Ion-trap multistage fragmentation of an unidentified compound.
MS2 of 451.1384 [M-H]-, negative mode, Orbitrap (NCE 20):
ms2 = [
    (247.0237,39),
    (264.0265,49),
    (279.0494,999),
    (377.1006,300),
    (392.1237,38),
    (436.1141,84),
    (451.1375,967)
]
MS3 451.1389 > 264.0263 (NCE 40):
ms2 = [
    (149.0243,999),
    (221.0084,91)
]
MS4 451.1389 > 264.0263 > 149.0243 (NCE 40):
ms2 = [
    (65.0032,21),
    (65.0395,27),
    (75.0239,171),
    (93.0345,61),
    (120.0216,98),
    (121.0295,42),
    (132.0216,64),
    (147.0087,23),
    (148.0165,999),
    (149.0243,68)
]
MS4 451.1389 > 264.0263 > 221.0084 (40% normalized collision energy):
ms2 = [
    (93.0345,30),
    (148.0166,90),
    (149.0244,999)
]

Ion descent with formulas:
C25H23O8- -(C13H15O)-> C12H8O7- -(C4H3O4)-> C8H5O3-
C25H23O8- -(C13H15O)-> C12H8O7- -(C2H3O)-> C10H5O6-
Write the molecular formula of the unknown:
C25H24O8
Tentative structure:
COC(=O)C1(Cc2ccc3c(c2)C=CC(C)(C)O3)OC(=O)C(OC)=C1c1ccc(O)c(O)c1
